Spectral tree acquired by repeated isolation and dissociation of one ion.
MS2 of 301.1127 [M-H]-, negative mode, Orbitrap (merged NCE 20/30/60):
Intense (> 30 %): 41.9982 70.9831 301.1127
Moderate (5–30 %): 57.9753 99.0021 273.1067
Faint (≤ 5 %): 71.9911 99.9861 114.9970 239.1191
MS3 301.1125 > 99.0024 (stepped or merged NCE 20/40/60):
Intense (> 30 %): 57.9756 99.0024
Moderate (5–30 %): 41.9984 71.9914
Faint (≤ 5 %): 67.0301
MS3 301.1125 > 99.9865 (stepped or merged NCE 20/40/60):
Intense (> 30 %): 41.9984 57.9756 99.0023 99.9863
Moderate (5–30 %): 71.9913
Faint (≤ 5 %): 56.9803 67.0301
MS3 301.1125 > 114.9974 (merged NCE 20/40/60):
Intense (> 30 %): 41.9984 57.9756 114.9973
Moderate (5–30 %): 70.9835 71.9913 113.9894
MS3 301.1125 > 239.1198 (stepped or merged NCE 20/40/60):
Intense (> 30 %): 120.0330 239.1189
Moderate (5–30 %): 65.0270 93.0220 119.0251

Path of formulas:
C15H17N4OS- -(H2N2S)-> C15H15N2O-
Formula	C15H18N4OS
Smiles	Cc1ccc(C)c(C2CCCN2C(=O)Nc2cnns2)c1
